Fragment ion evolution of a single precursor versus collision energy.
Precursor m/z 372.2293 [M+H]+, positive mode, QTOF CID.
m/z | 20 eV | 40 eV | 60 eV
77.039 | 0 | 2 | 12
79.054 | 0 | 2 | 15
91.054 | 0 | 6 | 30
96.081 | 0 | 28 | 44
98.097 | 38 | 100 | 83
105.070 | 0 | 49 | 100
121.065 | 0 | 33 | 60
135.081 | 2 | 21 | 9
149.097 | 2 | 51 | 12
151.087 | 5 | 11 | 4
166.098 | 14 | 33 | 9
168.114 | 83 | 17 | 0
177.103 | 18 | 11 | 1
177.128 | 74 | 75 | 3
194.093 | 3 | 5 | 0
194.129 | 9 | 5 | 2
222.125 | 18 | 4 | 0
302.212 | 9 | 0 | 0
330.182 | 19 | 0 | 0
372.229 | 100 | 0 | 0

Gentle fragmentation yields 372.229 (C21H30N3O3+) as the main ion, while stronger fragmentation makes 105.070 (C8H9+) the main ion.
Major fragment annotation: 330.182 C18H24N3O3+; 222.125 C11H16N3O2+; 177.128 C12H17O+; 168.114 C8H14N3O+; 166.098 C8H12N3O+; 151.087 C8H11N2O+; 149.097 C10H13O+; 135.081 C9H11O+
Determine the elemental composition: C21H29N3O3
Translate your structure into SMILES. c1c(C)ccc(C(C)C)c1OC(C)C(=O)N1CCCCCC1c1ncon1
